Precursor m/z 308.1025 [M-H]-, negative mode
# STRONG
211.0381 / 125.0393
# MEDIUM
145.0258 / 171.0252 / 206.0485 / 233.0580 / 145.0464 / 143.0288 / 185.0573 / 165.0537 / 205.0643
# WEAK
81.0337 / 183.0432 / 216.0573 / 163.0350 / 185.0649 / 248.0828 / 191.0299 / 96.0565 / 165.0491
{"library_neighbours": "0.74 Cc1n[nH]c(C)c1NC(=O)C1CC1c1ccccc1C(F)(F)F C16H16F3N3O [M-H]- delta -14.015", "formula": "C15H14F3N3O", "groups": "amide, benzene ring, pyrazole, trifluoromethyl", "smiles": "Cn1cc(NC(=O)C2CC2c2ccccc2C(F)(F)F)cn1", "instrument": "Bruker timsTOF Pro 2", "collision_energy": "40 eV"}
